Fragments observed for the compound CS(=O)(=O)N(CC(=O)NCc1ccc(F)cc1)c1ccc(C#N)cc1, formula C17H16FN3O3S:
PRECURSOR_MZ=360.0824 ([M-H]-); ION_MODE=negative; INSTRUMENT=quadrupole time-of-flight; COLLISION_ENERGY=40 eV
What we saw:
# m/z|Intensity
63.9629|0.144
78.9850|0.428
94.0001|0.209
95.0282|0.133
102.0340|0.482
116.0502|1.000
117.0433|0.094
117.0466|0.287
Ion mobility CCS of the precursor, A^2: 186.8
